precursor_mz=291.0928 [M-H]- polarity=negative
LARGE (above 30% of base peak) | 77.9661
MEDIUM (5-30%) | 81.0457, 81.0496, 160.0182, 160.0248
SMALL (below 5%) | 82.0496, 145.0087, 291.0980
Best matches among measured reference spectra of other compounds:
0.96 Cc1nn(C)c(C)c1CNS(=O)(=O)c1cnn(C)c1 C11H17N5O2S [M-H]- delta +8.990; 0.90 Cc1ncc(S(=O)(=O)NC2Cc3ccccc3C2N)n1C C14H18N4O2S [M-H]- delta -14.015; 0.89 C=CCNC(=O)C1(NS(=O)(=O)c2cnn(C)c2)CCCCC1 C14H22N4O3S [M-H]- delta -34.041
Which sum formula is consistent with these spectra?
C13H16N4O2S
Identify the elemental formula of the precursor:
C13H15N4O2S-
What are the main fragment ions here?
160.0182 C4H6N3O2S-; 81.0457 C4H5N2-; 77.9661 NO2S-
Neutral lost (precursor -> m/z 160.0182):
C9H9N
Structural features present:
primary amine, sulfonamide, benzene ring, imidazole
Molecular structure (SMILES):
Cn1cnc(S(=O)(=O)NC2Cc3ccccc3C2N)c1
Instrument:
Bruker timsTOF Pro 2
Collision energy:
60 eV
Collision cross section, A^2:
164.3
